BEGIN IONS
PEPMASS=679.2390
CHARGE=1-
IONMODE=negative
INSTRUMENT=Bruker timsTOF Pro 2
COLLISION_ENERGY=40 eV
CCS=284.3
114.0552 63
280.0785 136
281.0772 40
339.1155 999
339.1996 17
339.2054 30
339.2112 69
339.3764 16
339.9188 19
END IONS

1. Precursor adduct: [2M-H]-
2. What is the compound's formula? C16H18F2N2O4
3. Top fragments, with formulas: 114.0552 C5H8NO2-
4. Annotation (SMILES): C(C(=O)N1CCC(C(=O)O)C1)C(NC(C)=O)c1ccc(F)cc1F
